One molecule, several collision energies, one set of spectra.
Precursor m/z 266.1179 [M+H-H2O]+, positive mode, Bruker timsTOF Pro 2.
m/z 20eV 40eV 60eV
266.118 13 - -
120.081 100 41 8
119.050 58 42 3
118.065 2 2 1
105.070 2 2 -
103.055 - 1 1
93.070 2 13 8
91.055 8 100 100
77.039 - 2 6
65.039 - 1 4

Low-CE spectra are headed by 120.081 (C8H10N+); high-CE spectra are headed by 91.055 (C7H7+).
{"fragments": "120.081 C8H10N+; 119.050 C8H7O+; 93.070 C7H9+; 91.055 C7H7+", "formula": "C17H17NO3", "smiles": "C1(C(=O)NCc2ccccc2CO)COc2ccccc21"}
